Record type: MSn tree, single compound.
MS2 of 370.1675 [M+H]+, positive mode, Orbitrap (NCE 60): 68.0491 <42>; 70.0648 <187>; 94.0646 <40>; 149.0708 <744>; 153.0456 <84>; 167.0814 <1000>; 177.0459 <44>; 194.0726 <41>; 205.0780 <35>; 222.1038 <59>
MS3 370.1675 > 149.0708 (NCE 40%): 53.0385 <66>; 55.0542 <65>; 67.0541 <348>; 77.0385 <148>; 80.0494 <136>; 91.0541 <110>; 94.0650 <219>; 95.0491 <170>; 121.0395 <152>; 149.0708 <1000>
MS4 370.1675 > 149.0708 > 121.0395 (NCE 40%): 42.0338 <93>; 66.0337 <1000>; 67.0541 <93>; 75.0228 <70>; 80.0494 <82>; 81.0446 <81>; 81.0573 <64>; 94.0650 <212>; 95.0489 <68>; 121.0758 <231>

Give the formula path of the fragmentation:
C19H21FN5O2+ -(C11H12FN3O)-> C8H9N2O+ -(C2H4)-> C6H5N2O+
FORMULA: C19H20FN5O2
SMILES: O=C(c1n[nH]c2c1CCCC2)N1CCC(Nc2nc3c(F)cccc3o2)C1
